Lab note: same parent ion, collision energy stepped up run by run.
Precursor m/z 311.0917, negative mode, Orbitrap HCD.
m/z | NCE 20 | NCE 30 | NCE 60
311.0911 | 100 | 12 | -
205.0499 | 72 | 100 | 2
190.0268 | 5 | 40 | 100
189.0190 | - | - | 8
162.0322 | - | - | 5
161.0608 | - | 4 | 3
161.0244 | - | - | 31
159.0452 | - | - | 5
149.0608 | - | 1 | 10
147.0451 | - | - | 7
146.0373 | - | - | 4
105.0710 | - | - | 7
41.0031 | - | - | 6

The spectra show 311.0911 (C18H15O5-) as the strongest signal at low energy, with 190.0268 (C10H6O4-) taking its place at high energy.
By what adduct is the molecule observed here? [M-H]-. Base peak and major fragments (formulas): 205.0499 C11H9O4-, 190.0268 C10H6O4-, 161.0244 C9H5O3-. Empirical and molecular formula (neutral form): C18H16O5. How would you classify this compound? Methoxyphenols. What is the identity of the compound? Puerol B. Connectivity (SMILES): COc1ccc(C2=CC(=O)OC2Cc2ccc(O)cc2)c(O)c1.
